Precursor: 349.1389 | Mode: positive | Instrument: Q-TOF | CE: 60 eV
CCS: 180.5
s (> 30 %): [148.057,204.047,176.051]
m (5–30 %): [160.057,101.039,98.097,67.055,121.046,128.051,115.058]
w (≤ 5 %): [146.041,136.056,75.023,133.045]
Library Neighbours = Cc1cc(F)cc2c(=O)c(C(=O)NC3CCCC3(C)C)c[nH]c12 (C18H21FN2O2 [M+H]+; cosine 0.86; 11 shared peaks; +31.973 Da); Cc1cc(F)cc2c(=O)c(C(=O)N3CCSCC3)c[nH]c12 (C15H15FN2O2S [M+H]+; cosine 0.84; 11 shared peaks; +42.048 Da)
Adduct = [M+H]+
Neutral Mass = 348.1308
Formula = C18H21FN2O2S
Precursor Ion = C18H22FN2O2S+
Fragments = 204.047 C11H7FNO2+, 176.051 C10H7FNO+, 160.057 C10H7FN+, 148.057 C9H7FN+, 98.097 C6H12N+
Groups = amide, thioether, benzene ring, pyridine, aryl fluoride
Smiles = CSC1CCCC1N(C)C(=O)c1c[nH]c2c(C)cc(F)cc2c1=O
